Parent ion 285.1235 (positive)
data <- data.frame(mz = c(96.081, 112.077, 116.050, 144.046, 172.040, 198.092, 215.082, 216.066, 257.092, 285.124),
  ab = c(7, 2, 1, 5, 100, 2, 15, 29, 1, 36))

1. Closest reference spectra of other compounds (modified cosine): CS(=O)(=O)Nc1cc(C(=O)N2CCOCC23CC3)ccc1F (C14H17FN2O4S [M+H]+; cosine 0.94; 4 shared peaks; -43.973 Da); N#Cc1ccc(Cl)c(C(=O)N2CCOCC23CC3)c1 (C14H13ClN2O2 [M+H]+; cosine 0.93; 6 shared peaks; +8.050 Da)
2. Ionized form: [M+H]+
3. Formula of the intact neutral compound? C16H16N2O3
4. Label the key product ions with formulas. 216.066 C12H10NO3+; 215.082 C12H11N2O2+; 172.040 C10H6NO2+; 144.046 C9H6NO+; 96.081 C6H10N+
5. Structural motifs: amide, benzene ring, morpholine
6. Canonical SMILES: O=C(c1ocnc1-c1ccccc1)N1CCOCC12CC2
7. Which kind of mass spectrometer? Bruker timsTOF Pro 2
8. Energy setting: 20 eV
9. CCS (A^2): 162.4
